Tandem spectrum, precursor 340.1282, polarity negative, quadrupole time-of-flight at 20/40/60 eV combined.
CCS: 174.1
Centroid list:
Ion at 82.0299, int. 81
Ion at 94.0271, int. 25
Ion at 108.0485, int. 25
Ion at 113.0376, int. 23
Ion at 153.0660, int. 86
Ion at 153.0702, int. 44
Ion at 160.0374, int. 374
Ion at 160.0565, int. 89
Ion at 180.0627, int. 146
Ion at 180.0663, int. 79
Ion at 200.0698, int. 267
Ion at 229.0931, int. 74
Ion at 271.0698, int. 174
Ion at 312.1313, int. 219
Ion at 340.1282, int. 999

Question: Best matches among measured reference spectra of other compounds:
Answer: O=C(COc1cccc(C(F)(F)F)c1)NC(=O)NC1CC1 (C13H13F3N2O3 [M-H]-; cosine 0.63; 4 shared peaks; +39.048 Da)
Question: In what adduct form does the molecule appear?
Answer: [M-H]-
Question: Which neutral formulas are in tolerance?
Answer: C11H24N3O7P (+0.8 ppm), C16H18F3N3O2 (+1.1 ppm), C14H29ClNO2PS (+2.8 ppm), C10H21ClFN7O3 (-6.9 ppm); 57 CHNOPSFCl formulas within 10 ppm
Question: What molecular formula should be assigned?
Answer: C16H18F3N3O2
Question: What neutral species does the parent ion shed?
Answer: CO (carbon monoxide) to 312.1313
Question: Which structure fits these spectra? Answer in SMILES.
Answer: O=C1CCC(C(=O)N2CCN(c3ccc(C(F)(F)F)cc3)CC2)N1
